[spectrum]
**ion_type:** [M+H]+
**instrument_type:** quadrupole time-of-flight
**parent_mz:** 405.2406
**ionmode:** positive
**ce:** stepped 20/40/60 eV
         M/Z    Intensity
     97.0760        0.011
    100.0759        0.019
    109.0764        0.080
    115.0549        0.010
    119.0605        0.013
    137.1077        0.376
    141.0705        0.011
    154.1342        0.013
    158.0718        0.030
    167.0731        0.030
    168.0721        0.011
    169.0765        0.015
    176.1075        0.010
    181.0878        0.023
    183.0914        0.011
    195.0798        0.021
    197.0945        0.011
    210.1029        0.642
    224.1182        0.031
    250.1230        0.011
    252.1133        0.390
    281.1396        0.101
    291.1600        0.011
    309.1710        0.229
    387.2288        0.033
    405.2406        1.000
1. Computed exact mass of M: 404.2325
2. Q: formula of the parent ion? C23H29N6O+
3. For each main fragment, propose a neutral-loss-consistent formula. 252.1133 C15H14N3O+, 210.1029 C13H12N3+, 137.1077 C8H13N2+
4. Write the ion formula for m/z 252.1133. C15H14N3O+
5. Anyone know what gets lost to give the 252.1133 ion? C8H15N3
6. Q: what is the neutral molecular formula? C23H28N6O
7. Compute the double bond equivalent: 13
8. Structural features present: amide; benzene ring; pyrazole; pyrimidine
9. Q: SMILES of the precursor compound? n1c(C)c(CCC(=O)NCCCn2nc(C)cc2C)c(C)n2nc3ccccc3c12
